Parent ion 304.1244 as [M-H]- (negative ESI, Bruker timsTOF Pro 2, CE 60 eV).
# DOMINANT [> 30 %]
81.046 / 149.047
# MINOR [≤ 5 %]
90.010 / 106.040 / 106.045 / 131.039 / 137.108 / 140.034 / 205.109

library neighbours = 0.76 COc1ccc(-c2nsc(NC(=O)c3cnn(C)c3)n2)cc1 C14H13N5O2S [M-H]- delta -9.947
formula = C14H19N5OS
precursor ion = C14H18N5OS-
rdbe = 8
smiles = c1(C(=O)Nc2nnc(C3CC3)s2)cnn(C(C)(C)C)c1C
